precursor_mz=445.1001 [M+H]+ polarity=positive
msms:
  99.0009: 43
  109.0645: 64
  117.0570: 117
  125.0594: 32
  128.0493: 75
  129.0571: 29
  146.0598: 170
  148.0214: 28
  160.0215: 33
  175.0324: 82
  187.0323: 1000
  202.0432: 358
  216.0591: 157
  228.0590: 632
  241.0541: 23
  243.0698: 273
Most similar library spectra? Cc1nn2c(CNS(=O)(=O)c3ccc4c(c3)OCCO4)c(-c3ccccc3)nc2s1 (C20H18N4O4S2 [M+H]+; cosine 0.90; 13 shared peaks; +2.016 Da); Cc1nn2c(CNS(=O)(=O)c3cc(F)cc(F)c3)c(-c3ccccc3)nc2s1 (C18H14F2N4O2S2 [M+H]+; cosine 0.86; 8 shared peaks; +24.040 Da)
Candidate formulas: C20H20N4O4S2 (+0.5 ppm), C19H20Cl2F2N4O2 (-0.7 ppm), C13H26F2O10S2 (-1.6 ppm), C18H24Cl2F2O6 (+2.3 ppm); 178 CHNOPSFCl formulas within 5 ppm
Suggest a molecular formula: C20H20N4O4S2
Fragment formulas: 243.0698 C12H11N4S+, 228.0590 C12H10N3S+, 202.0432 C10H8N3S+
Can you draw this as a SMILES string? COc1ccc(OC)c(S(=O)(=O)NCc2c(-c3ccccc3)nc3sc(C)nn23)c1
State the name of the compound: 2,5-DIMETHOXY-N-({2-METHYL-6-PHENYLIMIDAZO[2,1-B][1,3,4]THIADIAZOL-5-YL}METHYL)BENZENE-1-SULFONAMIDE
Instrument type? Orbitrap ID-X
CE: NCE 60%
